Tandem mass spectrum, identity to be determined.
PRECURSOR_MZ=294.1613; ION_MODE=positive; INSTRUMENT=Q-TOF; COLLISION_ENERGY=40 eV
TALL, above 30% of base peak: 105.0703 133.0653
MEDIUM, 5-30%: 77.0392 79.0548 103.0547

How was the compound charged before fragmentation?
[M+H]+
State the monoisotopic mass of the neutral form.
293.1528
Precursor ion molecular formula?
C18H20N3O+
Major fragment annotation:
133.0653 C9H9O+; 105.0703 C8H9+; 103.0547 C8H7+
Determine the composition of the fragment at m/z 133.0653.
C9H9O+
Identify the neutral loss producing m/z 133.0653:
C9H11N3
Characteristic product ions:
77.0392 = phenyl
Neutral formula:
C18H19N3O
What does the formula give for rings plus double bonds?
11
Functional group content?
amide; nitrile; benzene ring; pyridine
In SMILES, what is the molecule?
O=C(c1ccc(C)cc1C)N(CCC#N)Cc1ccccn1
